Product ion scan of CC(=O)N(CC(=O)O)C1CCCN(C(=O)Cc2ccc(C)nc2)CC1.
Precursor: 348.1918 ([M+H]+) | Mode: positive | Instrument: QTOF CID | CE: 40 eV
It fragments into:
# High (above 30% of base peak)
134.061 98.097
# Mid (5-30%)
231.150 106.065 173.129 306.181
# Low (below 5%)
96.081 260.179 127.124
Ion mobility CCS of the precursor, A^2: 177.6
